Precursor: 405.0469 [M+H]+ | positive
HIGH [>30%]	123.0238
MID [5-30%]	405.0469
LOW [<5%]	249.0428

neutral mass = 404.0398
candidate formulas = C19H14ClFN2O3S (-0.4 ppm), C18H6F2N8S (-2.0 ppm), C14H23Cl2O5PS (+3.8 ppm); 138 CHNOPSFCl formulas within 5 ppm
formula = C19H14ClFN2O3S
smiles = COc1ccc(-n2ccnc(SCC(=O)c3ccc(F)cc3)c2=O)cc1Cl
instrument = Orbitrap ID-X
collision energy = 20% (normalized)
